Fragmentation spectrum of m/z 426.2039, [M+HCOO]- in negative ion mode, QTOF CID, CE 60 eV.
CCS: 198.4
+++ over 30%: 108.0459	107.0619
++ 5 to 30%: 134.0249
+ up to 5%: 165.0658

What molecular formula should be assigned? C22H27N3O3
What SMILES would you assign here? CCCNC(=O)Nc1cccc(OCC(=O)NC2CCCc3ccccc32)c1
